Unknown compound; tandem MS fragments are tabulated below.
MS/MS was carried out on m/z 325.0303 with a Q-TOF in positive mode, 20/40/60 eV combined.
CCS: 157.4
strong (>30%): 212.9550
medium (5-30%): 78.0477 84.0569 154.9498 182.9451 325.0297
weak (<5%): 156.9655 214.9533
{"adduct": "[M+H]+", "fragments": "212.9550 C8H6BrO2+; 182.9451 C7H4BrO+; 154.9498 C6H4Br+; 84.0569 C3H6N3+; 78.0477 C6H6+", "formula": "C12H13BrN4O2", "groups": "secondary amine, benzene ring, aryl bromide", "smiles": "Cn1cnnc1CNCc1cc(Br)c2c(c1)OCO2", "name": "[(7-bromo-1,3-dioxaindan-5-yl)methyl][(4-methyl-4H-1,2,4-triazol-3-yl)methyl]amine"}
